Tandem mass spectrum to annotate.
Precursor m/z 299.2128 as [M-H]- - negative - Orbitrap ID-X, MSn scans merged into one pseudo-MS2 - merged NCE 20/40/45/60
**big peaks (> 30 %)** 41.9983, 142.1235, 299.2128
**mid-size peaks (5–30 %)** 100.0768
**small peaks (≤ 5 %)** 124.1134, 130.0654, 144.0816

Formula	C19H28N2O
Smiles	CCCC(CCC)C(=O)NCCc1c[nH]c2ccc(C)cc12
